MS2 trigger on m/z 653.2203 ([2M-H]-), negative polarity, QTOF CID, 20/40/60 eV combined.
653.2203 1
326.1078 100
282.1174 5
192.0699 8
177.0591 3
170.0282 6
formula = C15H21NO5S
precursor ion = C30H41N2O10S2-
fragments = 326.1078 C15H20NO5S-, 282.1174 C14H20NO3S-, 192.0699 C7H14NO3S-, 177.0591 C7H13O3S-, 170.0282 C7H8NO2S-
smiles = O=C(O)c1cccc(CNS(=O)(=O)CCC2CCOCC2)c1
